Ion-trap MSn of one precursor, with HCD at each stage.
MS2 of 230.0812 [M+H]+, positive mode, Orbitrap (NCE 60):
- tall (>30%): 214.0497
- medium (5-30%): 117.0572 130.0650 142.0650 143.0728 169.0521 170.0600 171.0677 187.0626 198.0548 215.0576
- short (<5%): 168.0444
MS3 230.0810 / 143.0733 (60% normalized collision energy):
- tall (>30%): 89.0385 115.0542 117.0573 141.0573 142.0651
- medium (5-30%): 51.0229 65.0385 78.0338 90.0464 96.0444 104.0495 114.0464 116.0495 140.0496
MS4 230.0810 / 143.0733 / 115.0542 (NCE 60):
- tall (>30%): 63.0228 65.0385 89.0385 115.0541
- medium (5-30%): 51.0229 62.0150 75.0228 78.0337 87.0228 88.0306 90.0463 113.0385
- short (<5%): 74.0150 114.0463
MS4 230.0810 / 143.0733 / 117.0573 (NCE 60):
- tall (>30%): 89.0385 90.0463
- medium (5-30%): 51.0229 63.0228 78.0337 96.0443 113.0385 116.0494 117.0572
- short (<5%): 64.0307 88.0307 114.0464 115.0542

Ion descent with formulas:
C13H12NO3+, minus C3H3O3 gives C10H9N+, minus CH2N gives C9H7+
C13H12NO3+, minus C3H3O3 gives C10H9N+, minus C2H2 gives C8H7N+
Candidate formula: C13H11NO3. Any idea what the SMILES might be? COc1ccc(C(=O)O)cc1-c1ccccn1. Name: 4-methoxy-3-(pyridin-2-yl)benzoic acid.
